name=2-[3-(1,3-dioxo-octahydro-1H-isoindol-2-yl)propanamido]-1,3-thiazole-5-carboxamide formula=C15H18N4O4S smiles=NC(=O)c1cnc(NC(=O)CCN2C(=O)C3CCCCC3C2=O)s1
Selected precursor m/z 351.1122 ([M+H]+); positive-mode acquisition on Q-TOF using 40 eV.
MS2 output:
strong (>30%): 166.087 [C9H12NO2+] 154.087 [C8H12NO2+] 208.097 [C11H14NO3+]
medium (5-30%): 144.023 [C4H6N3OS+] 180.102 [C10H14NO2+] 95.049 [C6H7O+] 110.097 [C7H12N+] 81.070 [C6H9+] 138.092 [C8H12NO+] 101.017 [C3H5N2S+]
weak (<5%): 95.086 [C7H11+] 109.065 [C7H9O+]
CCS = 183.0
